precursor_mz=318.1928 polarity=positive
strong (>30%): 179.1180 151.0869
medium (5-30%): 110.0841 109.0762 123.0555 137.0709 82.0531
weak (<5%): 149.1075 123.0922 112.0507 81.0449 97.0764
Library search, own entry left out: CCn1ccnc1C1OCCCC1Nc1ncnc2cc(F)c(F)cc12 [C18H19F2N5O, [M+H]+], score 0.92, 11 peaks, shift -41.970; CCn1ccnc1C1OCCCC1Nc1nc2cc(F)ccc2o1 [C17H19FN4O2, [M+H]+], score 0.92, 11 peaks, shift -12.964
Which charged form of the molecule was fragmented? [M+H]+
Give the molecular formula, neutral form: C16H23N5O2
Functional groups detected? imidazole; pyrimidine
Tentative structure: O(CC)c1cc(NC2CCCOC2c2nccn2CC)ncn1
MS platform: Bruker timsTOF Pro 2
CE: 40 eV
Collision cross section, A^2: 177.6
